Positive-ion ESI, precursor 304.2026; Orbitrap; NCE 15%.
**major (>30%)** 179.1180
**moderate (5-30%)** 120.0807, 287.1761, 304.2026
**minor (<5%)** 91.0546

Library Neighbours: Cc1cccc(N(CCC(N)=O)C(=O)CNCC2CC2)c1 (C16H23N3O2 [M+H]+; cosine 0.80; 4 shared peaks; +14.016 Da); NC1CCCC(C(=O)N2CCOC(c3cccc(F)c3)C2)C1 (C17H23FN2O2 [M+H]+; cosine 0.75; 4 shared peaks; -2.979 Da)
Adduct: [M+H]+
Formula: C17H25N3O2
Fragments: 287.1761 C17H23N2O2+; 179.1180 C10H15N2O+; 120.0807 C8H10N+
Neutral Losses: H3N (ammonia) to 287.1761
Smiles: NC(=O)CCN(Cc1ccccc1)C(=O)NC1CCCCC1
Name: 3-{benzyl[(cyclohexylamino)carbonyl]amino}propanamide
